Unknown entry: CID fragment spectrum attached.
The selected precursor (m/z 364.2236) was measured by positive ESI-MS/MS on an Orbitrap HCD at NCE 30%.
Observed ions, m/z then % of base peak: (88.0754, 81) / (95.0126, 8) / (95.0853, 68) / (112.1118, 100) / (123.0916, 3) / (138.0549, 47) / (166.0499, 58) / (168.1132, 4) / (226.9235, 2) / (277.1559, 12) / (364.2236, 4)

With [M+H]+ as the ion type, we get M = 364.2236 - 1.0073 = 363.2163.
Got 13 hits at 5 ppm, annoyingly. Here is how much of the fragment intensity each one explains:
C12H29N9O2S -0.5 ppm, 84%
C19H29N3O4 +1.4 ppm, 96%
C17H31F2N3OS +2.0 ppm, 82%
C14H30ClN7O2 +3.8 ppm, 85%
C13H30N7O3P +4.3 ppm, 81%
Chosen: C19H29N3O4. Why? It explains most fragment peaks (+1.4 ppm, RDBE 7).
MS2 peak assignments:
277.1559 C15H21N2O3+, loss of morpholine (C4H9NO)
168.1132 C8H14N3O+, loss of C11H16O3
166.0499 C8H8NO3+, loss of C11H22N2O
138.0549 C7H8NO2+, loss of C12H22N2O2
112.1118 C7H14N+, loss of C12H16N2O4
95.0853 C7H11+, loss of C12H19N3O4
95.0126 C5H3O2+, loss of C14H27N3O2
88.0754 C4H10NO+, loss of C15H20N2O3
Proposed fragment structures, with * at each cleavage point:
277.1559 *C1(CNC(=O)C(C)NC(=O)c2ccoc2)CCCCC1
166.0499 *C(=O)C(C)NC(=O)c1ccoc1
138.0549 *C(C)NC(=O)c1ccoc1
112.1118 *NCC1(*)CCCCC1
With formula C19H29N3O4, the structure that explains the spectrum is C1(CNC(=O)C(C)NC(=O)c2ccoc2)(N2CCOCC2)CCCCC1.
